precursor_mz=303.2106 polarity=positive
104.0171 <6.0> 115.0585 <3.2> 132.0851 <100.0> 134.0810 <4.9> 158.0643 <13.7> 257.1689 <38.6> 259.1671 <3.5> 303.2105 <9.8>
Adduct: [M+H]+
Neutral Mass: 302.2028
Candidate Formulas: C13H24F2N6 (+0.9 ppm), C15H30N2O2S (+1.7 ppm), C10H25F3N6O (-2.9 ppm), C17H28F2O2 (-8.0 ppm); 10 CHNOPSFCl formulas within 10 ppm
Formula: C15H30N2O2S
Fragments: 257.1689 C13H25N2OS+, 158.0643 C7H12NOS+, 132.0851 C6H14NS+, 115.0585 C6H11S+, 104.0171 C3H6NOS+
Smiles: CC1CCSCCN1C(=O)NCCC(OCC)C(C)C
Instrument: Bruker timsTOF Pro 2
Collision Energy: 20 eV
Ccs: 172.2
